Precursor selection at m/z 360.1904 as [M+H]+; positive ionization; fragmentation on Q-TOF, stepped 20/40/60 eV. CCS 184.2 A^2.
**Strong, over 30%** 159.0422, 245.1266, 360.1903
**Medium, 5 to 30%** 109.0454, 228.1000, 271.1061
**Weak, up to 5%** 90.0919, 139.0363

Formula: C17H24F3N3O2
Fragments: 271.1061 C13H14F3N2O+, 245.1266 C12H16F3N2+, 228.1000 C12H13F3N+, 159.0422 C8H6F3+
Groups: alcohol, tertiary amine, urea, benzene ring, pyrrolidine, trifluoromethyl
Smiles: FC(F)(F)c1ccc(CN2CCC(NC(=O)NC(CC)CO)C2)cc1
